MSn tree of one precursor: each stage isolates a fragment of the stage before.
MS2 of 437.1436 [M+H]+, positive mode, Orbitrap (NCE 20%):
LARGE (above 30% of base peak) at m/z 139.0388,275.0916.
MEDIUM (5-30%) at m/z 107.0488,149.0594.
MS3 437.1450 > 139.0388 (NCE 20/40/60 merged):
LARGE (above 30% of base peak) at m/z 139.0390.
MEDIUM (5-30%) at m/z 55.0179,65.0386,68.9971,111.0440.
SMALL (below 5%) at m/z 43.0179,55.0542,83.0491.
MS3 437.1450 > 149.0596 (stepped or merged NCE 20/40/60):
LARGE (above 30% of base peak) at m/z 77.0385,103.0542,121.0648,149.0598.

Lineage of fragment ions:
C21H25O10+ -(C14H18O7)-> C7H7O3+
C21H25O10+ -(C12H16O8)-> C9H9O2+
1. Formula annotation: C21H24O10
2. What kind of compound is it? Flavonoids / Flavonoid glycosides
3. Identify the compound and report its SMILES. OCC1OC(Oc2cc(O)c3c(c2)OC(c2ccc(O)cc2)C(O)C3)C(O)C(O)C1O
4. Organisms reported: Wisteria floribunda
